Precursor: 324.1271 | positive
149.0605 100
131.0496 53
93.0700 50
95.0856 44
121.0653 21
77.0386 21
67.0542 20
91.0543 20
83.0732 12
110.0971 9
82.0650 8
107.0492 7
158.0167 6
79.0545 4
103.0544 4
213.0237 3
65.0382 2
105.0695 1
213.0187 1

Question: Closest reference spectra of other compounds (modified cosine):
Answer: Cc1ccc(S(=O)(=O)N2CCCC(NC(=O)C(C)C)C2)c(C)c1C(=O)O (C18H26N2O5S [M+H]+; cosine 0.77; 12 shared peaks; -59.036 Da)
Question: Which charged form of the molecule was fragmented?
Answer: [M+H-H2O]+
Question: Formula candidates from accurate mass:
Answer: C16H23NO5S (+2.0 ppm), C10H21F5N3O2P (+3.6 ppm), C20H15N5O (+8.0 ppm), C20H23NS2 (+9.4 ppm); 53 CHNOPSFCl formulas within 10 ppm
Question: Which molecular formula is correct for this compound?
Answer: C16H23NO5S
Question: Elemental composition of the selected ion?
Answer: C16H22NO4S+
Question: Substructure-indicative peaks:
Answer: 77.0386 = phenyl
Question: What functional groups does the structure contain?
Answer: carboxylic acid, alcohol, sulfonamide, benzene ring
Question: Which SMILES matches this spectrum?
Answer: c1(S(=O)(=O)NCCCC2(O)CCC2)ccc(C)c(C(=O)O)c1C
Question: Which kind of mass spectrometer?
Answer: Bruker timsTOF Pro 2
Question: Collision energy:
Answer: 40 eV
Question: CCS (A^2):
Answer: 170.0
